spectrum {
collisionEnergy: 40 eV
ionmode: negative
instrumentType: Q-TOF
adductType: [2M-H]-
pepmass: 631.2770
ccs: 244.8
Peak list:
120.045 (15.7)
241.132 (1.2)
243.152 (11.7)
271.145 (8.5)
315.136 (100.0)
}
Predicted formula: C17H20N2O4. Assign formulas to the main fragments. 315.136 C17H19N2O4-, 271.145 C16H19N2O2-, 243.152 C15H19N2O-, 120.045 C7H6NO-. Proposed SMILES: NC(=O)c1ccc(C(=O)N2C(C(=O)O)CC3CCCCC32)cc1.
